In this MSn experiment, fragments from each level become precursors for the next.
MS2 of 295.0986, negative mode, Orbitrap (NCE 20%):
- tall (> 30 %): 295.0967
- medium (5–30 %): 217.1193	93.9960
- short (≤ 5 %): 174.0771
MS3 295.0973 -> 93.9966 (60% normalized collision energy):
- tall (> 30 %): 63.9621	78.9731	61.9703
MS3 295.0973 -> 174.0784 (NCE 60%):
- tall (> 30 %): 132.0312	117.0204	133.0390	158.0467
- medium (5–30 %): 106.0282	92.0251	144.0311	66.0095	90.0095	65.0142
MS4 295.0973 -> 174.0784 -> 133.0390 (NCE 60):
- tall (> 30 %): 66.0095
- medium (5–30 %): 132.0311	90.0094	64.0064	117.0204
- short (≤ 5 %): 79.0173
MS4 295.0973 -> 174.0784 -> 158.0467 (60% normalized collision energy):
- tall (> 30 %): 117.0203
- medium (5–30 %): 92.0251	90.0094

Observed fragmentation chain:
C11H15N6O2S- -(C10H11N5)-> CH4NO2S-
C11H15N6O2S- -(C3H7NO2S)-> C8H8N5- -(C3H5)-> C5H3N5-
C11H15N6O2S- -(C3H7NO2S)-> C8H8N5- -(CH4)-> C7H4N5-
- Which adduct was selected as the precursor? [M-H]-
- Empirical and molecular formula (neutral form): C11H16N6O2S
- SMILES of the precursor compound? CC1CN(c2ncnc3nc[nH]c23)CCN1S(C)(=O)=O
